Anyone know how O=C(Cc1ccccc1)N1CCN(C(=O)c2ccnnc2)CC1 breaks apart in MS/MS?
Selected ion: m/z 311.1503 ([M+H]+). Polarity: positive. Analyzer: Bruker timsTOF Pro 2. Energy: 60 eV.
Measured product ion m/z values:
176.0821	0.04
150.0685	0.06
122.0705	0.04
111.0556	0.02
109.0395	0.09
107.0245	0.08
104.0495	0.02
93.0463	0.02
91.0553	1.00
85.0767	0.06
84.0709	0.03
83.0608	0.04
83.0332	0.03
81.0461	0.06
80.0511	0.04
Collision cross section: 165.0
